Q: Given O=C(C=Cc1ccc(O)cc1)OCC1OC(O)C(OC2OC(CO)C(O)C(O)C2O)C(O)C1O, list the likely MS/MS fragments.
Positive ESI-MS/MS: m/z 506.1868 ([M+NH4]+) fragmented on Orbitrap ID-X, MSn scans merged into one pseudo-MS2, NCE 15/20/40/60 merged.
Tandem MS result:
91.0542 100 C7H7+
147.0441 92 C9H7O2+
65.0386 66 C5H5+
119.0491 64 C8H7O+
309.0972 37 C15H17O7+
165.0548 13 C9H9O3+
291.0865 4 C15H15O6+
81.0334 4 C5H5O+
69.0334 2 C4H5O+
75.0229 2 C6H3+
51.0230 2 C4H3+
63.0229 2 C5H3+
